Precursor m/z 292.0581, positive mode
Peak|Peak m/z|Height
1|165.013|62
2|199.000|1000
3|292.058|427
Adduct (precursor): [M+H]+. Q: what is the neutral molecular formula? C13H13N3OS2. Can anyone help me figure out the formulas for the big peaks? 199.000 C7H7N2OS2+, 165.013 C7H5N2OS+. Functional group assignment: nitrile; thioether; thiophene; pyrimidine. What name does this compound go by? 3-({3-methyl-4-oxo-3H,4H-thieno[3,2-d]pyrimidin-2-yl}sulfanyl)cyclopentane-1-carbonitrile. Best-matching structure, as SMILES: Cn1c(SC2CCC(C#N)C2)nc2ccsc2c1=O. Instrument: Bruker timsTOF Pro 2. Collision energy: 20 eV. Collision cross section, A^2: 159.7.
